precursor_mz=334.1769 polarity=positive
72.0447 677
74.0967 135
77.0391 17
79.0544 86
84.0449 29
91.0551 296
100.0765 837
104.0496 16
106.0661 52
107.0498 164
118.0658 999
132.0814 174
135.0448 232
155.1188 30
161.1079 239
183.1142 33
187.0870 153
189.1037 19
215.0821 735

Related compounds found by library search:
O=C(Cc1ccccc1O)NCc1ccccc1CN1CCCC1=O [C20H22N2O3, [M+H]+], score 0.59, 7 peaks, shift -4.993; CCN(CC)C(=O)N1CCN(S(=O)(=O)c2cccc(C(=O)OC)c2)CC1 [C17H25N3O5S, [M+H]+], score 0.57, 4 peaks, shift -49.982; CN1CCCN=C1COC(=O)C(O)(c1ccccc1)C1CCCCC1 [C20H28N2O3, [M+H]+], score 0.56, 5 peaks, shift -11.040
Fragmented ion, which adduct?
[M+H]+
Composition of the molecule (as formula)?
C17H23N3O4
Annotated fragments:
215.0821 C12H11N2O2+, 161.1079 C10H13N2+, 135.0448 C8H7O2+, 132.0814 C9H10N+, 118.0658 C8H8N+, 100.0765 C5H10NO+, 91.0551 C7H7+, 72.0447 C3H6NO+
Propose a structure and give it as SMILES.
CCN(CC)C(=O)NC1CCN(C(C(=O)O)c2ccccc2)C1=O
Molecule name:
2-{3-[(diethylcarbamoyl)amino]-2-oxopyrrolidin-1-yl}-2-phenylacetic acid
MS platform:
Bruker timsTOF Pro 2
CE:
40 eV
CCS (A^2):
181.2
